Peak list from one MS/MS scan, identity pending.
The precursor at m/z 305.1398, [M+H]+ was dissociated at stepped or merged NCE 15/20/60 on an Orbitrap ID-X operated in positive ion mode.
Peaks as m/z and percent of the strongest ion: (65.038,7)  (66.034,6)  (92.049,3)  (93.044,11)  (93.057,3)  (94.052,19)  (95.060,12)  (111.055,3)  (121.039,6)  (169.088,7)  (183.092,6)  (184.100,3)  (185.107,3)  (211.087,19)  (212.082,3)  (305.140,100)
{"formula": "C18H16N4O", "smiles": "c1cc(NC(=O)c2ccnnc2C)ccc1Cc1ccncc1"}
